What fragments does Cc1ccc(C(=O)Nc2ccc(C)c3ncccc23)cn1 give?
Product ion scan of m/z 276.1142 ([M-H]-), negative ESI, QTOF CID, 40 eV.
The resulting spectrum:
mz,intensity,formula
92.051,999,C6H6N-
155.062,54,C10H7N2-
158.060,23,
182.049,82,
183.057,576,C11H7N2O-
243.083,40,C16H9N3-
246.103,29,C16H12N3-
256.088,21,
257.097,85,
258.104,73,C17H12N3-
276.115,124,C17H14N3O-
